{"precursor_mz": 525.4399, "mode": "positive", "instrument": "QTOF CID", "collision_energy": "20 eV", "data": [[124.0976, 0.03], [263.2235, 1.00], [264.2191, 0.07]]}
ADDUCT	[2M+H]+
FORMULA	C15H26N4
FRAGMENTS	263.2235 C15H27N4+
SMILES	CC1CC(C)(C)CC1NCCc1nnc2n1CCC2
